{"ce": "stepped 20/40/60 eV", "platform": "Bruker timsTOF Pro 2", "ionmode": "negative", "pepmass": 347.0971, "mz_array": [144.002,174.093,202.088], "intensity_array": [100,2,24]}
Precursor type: [M-H]-
Neutral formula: C18H18ClFN2O2
Q: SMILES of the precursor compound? CC(NC(=O)CCC(=O)Nc1cccc(Cl)c1F)c1ccccc1
What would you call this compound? N-(3-chloro-2-fluorophenyl)-N'-(1-phenylethyl)butanediamide
